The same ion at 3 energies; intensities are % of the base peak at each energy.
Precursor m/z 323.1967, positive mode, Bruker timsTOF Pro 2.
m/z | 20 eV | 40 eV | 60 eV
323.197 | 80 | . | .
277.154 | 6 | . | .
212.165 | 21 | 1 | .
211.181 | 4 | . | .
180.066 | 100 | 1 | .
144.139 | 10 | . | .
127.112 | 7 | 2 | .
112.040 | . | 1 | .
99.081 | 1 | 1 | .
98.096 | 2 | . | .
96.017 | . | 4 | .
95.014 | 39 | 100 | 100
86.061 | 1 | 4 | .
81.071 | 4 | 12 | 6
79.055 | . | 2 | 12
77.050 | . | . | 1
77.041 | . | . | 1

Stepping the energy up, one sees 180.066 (C9H10NO3+) lose its lead to 95.014 (C5H3O2+).
Which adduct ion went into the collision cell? [M+H]+
Which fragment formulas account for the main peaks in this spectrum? 212.165 C12H22NO2+; 180.066 C9H10NO3+; 95.014 C5H3O2+; 81.071 C6H9+; 79.055 C6H7+
Which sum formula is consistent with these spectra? C17H26N2O4
Propose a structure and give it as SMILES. CCOC1CC(NC(=O)CCCNC(=O)c2ccco2)C1(C)C
